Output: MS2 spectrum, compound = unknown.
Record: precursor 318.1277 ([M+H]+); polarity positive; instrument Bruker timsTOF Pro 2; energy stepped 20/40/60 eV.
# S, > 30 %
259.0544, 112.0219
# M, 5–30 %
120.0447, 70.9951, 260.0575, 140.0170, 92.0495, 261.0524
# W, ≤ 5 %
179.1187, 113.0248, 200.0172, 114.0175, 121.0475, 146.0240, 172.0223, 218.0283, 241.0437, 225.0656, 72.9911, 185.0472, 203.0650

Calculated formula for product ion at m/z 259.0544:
C13H11N2O2S+
Composition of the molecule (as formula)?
C16H19N3O2S
Ring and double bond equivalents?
9
Detected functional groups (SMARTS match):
amide; benzene ring; thiazole
Resolved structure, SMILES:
CCCNC(=O)c1ccccc1NC(=O)Cc1csc(C)n1
